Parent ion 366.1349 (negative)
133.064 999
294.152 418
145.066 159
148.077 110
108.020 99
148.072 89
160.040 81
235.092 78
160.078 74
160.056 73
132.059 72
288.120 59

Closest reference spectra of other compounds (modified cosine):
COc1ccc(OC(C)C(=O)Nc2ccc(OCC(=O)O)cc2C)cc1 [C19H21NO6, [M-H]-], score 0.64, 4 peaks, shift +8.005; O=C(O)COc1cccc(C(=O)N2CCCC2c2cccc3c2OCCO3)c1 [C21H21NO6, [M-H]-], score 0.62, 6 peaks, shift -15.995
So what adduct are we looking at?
[M-H]-
Formulas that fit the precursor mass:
C21H21NO5 (+0.6 ppm), C14H26F5NS2 (-1.4 ppm), C19H26FNOS2 (-4.9 ppm); 79 CHNOPSFCl formulas within 10 ppm
Molecular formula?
C21H21NO5
Fragmentation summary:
294.152 C19H20NO2-, 160.078 C10H10NO-, 160.056 C10H8O2-, 160.040 C9H6NO2-, 148.077 C9H10NO-, 145.066 C10H9O-, 132.059 C9H8O-
Propose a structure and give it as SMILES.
O=C(O)c1ccc(CCC(=O)N2CCCC2c2ccc3c(c2)OCO3)cc1
MS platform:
Bruker timsTOF Pro 2
Which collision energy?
40 eV
Collision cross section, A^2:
200.4
